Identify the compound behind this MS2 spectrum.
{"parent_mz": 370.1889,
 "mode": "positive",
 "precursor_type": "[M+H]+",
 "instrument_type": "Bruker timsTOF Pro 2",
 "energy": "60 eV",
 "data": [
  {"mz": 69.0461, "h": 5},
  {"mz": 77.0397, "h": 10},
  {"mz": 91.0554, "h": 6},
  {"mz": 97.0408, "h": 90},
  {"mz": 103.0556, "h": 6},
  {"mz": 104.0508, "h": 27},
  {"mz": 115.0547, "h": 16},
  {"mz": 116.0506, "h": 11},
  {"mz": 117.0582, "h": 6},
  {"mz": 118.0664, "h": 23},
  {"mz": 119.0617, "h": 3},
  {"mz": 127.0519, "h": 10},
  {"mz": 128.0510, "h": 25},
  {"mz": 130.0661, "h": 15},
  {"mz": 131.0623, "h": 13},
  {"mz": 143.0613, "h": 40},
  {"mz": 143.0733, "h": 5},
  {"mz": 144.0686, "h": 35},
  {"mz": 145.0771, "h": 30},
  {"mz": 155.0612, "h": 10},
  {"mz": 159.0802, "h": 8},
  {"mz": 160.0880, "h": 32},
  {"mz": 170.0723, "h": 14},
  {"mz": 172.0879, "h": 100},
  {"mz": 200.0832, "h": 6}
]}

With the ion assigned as [M+H]+, the free molecule has mass 370.1889 - 1.0073 = 369.1816.
52 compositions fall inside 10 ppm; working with C19H23N5O3 (+4.2 ppm; RDBE 11).
Explaining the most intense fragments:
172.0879 C10H10N3+, loss of C9H14N2O3
170.0723 C10H8N3+, loss of C9H16N2O3
160.0880 C9H10N3+, loss of C10H14N2O3
145.0771 C9H9N2+, loss of C10H15N3O3
144.0686 C9H8N2+, loss of C10H16N3O3
143.0613 C9H7N2+, loss of C10H17N3O3
128.0510 C9H6N+, loss of C10H18N4O3
104.0508 C7H6N+, loss of C12H18N4O3
97.0408 C4H5N2O+, loss of C15H19N3O2
Proposed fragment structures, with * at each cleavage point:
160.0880 *Nc1cc(-c2ccccc2)nn1*
145.0771 *c1cc(-c2ccccc2)nn1*
144.0686 *c1cc(-c2ccccc2)nn1*
143.0613 *c1cc(-c2ccccc2)nn1*
The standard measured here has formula C19H23N5O3 and structure Cc1noc(COCC(=O)Nc2cc(-c3ccccc3)nn2C(C)(C)C)n1.
